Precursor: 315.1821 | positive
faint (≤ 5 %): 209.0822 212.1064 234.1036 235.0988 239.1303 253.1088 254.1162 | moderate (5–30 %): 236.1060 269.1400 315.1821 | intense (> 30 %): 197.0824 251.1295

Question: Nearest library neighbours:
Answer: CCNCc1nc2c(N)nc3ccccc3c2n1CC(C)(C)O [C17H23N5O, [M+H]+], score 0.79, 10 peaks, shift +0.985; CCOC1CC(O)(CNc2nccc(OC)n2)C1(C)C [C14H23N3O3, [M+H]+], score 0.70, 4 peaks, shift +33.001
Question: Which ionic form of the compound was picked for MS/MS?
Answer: [M+H]+
Question: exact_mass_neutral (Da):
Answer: 314.1743
Question: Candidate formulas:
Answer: C17H22N4O2 (+1.7 ppm), C13H27FO7 (+2.4 ppm), C12H23ClN8 (+4.5 ppm); 14 CHNOPSFCl formulas within 5 ppm
Question: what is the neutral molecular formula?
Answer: C17H22N4O2
Question: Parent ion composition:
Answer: C17H23N4O2+
Question: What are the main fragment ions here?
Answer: 269.1400 C15H17N4O+; 251.1295 C15H15N4+; 197.0824 C11H9N4+
Question: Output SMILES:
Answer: CCOCc1nc2c(N)nc3ccccc3c2n1CC(C)(C)O
Question: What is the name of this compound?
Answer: 1-[2-(ethoxymethyl)-4-imino-5H-imidazo[4,5-c]quinolin-1-yl]-2-methylpropan-2-ol
Question: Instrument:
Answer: Orbitrap ID-X
Question: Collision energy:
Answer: NCE 45%
